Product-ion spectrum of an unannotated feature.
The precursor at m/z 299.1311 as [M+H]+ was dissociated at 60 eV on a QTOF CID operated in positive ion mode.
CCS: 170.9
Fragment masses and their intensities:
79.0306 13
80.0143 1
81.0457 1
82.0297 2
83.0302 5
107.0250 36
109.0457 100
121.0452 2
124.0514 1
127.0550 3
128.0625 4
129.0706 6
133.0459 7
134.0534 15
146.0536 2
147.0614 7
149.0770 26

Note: [M+H]+ assumed; M = 299.1311 - 1.0073 = 298.1238 Da.
Of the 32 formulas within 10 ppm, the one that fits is C16H15FN4O (+2.8 ppm, RDBE 11).
Key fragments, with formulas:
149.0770 C10H10F+, loss of C6H6N4O
147.0614 C10H8F+, loss of C6H8N4O
134.0534 C9H7F+, loss of C7H9N4O
133.0459 C9H6F+, loss of C7H10N4O
109.0457 C7H6F+, loss of C9H10N4O; fluorobenzyl
Fragment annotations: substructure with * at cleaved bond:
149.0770 *C1CCCc2cc(F)ccc21
147.0614 *C1CCCc2cc(F)ccc21
134.0534 *CCCc1cc(F)ccc1*
133.0459 *CCCc1cc(F)ccc1*
Confirmed: Cc1noc2ncnc(NC3CCCc4cc(F)ccc43)c12 (C16H15FN4O).
Heads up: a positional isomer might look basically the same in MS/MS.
